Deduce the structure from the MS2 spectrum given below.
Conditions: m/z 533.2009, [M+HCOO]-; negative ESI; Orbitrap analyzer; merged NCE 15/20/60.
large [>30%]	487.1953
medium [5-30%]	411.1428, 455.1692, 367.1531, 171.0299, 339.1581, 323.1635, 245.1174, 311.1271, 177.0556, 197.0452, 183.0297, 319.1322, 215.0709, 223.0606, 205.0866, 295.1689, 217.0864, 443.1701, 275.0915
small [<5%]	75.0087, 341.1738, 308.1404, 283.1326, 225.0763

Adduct [M+HCOO]- -> M = 533.2009 - 44.9982 = 488.2027 Da
Candidates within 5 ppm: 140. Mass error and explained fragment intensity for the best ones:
C23H32N6O2S2 -0.2 ppm, 100%
C19H29FN6O8 -0.8 ppm, 100%
C27H33FO5S -1.2 ppm, 100%
C23H24N10O3 -1.2 ppm, 100%
C26H32O9 -4.0 ppm, 100%
Result: C26H32O9 (-4.0 ppm, RDBE 11). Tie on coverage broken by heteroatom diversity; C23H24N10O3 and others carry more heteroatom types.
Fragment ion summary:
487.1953 C26H31O9-, loss of formic acid from the adduct (CH2O2)
455.1692 C25H27O8-, loss of C2H6O3
411.1428 C23H23O7-, loss of C4H10O4
367.1531 C22H23O5-, loss of C5H10O6
339.1581 C21H23O4-, loss of C6H10O7
323.1635 C21H23O3-, loss of C6H10O8
311.1271 C19H19O4-, loss of C8H14O7
245.1174 C15H17O3-, loss of C12H16O8
171.0299 C7H7O5-, loss of C20H26O6
Structural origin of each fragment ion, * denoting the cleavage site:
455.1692 *C(=O)C12C(=O)C(C)OC(=O)C1(C)C(=C)CC1C3(C)C(=C(O)C(=O)C12C)C(C)(C)C(=O)CC3O
What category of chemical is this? Lipids and lipid-like molecules > Steroids and steroid derivatives > Steroid lactones
Final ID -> C=C1CC2C3(C)C(=C(O)C(=O)C2(C)C2(C(=O)OC)C(=O)C(C)OC(=O)C12C)C(C)(C)C(=O)CC3O | C26H32O9
